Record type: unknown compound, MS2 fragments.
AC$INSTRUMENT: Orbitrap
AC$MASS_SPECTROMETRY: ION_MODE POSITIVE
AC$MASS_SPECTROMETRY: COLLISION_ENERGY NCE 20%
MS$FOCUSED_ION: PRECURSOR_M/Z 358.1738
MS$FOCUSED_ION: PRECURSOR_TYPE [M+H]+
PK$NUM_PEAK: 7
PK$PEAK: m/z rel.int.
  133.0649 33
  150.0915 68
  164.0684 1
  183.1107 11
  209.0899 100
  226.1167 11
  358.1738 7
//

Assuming [M+H]+, subtracting the adduct gives 358.1738 - 1.0073 = 357.1665 Da for the neutral.
Candidates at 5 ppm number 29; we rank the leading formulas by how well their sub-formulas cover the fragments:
C17H22F3N3O2 +0.3 ppm, 100%
C15H19N9O2 +1.0 ppm, 100%
C12H20FN9O3 -2.2 ppm, 100%
C15H27N5OS2 +2.3 ppm, 100%
C14H23N5O6 +4.7 ppm, 100%
Coverage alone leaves C17H22F3N3O2 and C15H19N9O2 tied. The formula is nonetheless C17H22F3N3O2 (+0.3 ppm, RDBE 7).
Formulas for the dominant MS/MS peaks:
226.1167 C8H15F3N3O+, loss of C9H8O
209.0899 C8H12F3N2O+, loss of C9H11NO
183.1107 C7H14F3N2+, loss of C10H9NO2
150.0915 C9H12NO+, loss of C8H11F3N2O
133.0649 C9H9O+, loss of C8H14F3N3O
Annotation: O=C(NCC1CCN(CC(F)(F)F)C1)NC1c2ccccc2CC1O, C17H22F3N3O2
